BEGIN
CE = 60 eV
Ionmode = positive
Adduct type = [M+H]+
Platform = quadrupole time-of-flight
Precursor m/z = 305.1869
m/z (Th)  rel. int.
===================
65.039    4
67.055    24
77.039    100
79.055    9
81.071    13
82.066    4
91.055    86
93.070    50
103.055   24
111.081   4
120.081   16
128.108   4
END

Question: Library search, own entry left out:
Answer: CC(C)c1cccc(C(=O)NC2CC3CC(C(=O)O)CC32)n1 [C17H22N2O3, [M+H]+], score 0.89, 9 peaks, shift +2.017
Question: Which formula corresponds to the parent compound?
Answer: C17H24N2O3
Question: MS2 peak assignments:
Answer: 103.055 C8H7+, 93.070 C7H9+, 91.055 C7H7+, 77.039 C6H5+, 67.055 C5H7+
Question: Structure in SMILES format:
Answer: COC(CNC(=O)N1C2CCC1C(CO)C2)c1ccccc1
